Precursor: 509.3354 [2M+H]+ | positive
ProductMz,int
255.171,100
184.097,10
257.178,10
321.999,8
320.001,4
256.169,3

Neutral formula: C13H22N2O3
Which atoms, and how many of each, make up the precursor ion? C26H45N4O6+
Deduced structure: CC(C)N1CC(C(=O)NCC2CCCO2)CC1=O
Instrument: Bruker timsTOF Pro 2
Energy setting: stepped 20/40/60 eV
CCS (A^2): 222.4
